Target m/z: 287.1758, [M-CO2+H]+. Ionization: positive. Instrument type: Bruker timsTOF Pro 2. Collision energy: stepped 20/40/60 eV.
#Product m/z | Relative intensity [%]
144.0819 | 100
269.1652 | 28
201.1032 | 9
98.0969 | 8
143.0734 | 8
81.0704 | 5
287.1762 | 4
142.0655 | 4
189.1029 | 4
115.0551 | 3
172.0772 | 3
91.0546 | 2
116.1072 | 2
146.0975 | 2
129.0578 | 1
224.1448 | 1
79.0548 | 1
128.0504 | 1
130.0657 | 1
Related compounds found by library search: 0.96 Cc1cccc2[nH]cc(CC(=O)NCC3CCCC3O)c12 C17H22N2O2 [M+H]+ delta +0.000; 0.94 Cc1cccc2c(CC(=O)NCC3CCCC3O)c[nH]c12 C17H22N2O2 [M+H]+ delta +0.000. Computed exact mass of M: 330.1580. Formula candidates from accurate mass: C18H22N2O4 (+1.2 ppm), C10H27ClN6O2S (-6.4 ppm), C18H23ClN4 (-8.4 ppm), C15H26N2O4S (-9.0 ppm), C13H20F2N6O2 (-9.8 ppm); 49 CHNOPSFCl formulas within 10 ppm. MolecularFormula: C18H22N2O4. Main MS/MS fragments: 269.1652 C17H21N2O+, 201.1032 C12H13N2O+, 189.1029 C11H13N2O+, 144.0819 C10H10N+, 143.0734 C10H9N+, 142.0655 C10H8N+, 98.0969 C6H12N+, 81.0704 C6H9+. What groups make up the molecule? carboxylic acid, amide, benzene ring, indole. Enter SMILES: OC(=O)CC1(NC(=O)c2cn(CC)c3ccccc23)CCOCC1. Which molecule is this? 2-[4-(1-ethyl-1H-indole-3-amido)oxan-4-yl]acetic acid.
